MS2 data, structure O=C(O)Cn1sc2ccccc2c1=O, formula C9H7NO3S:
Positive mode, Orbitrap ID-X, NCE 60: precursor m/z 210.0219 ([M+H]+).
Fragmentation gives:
picco 108.0026 int. 0.25
picco 109.0104 int. 0.12
picco 135.9976 int. 1.00
picco 137.0054 int. 0.13
picco 164.0165 int. 0.11 [C8H6NOS+]
